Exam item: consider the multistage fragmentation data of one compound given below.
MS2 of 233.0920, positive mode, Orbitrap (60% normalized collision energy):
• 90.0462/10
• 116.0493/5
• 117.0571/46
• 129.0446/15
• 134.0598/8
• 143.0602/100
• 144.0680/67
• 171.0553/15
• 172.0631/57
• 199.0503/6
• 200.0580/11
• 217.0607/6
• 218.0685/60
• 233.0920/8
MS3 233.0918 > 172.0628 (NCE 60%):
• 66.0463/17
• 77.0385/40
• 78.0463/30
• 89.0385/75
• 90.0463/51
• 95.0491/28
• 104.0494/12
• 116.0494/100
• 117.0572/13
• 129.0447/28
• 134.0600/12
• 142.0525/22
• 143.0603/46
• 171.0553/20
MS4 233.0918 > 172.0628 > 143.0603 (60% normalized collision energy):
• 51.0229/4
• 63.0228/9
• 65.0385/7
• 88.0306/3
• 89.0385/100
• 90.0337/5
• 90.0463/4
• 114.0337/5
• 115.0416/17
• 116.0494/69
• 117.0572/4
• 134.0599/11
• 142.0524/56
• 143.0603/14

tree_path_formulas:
C12H13N2O3+ -(C2H5O2)-> C10H8N2O+ -(CHO)-> C9H7N2+
1. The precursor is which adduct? [M+H]+
2. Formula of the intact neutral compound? C12H12N2O3
3. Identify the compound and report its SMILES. COc1ccc(C)cc1-n1cnc(C(=O)O)c1
